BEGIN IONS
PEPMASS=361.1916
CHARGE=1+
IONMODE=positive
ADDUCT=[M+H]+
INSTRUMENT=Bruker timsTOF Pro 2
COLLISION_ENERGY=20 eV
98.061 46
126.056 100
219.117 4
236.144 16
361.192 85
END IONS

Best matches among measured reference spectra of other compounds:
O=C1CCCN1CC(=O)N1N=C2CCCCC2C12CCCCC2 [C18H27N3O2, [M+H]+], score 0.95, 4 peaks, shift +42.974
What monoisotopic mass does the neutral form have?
360.1838
Determine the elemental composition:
C23H24N2O2
Assigned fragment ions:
236.144 C17H18N+, 219.117 C17H15+, 126.056 C6H8NO2+, 98.061 C5H8NO+
Structure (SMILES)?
O=C(CN1CCCC1=O)NCC1CC2c3ccccc3C1c1ccccc12
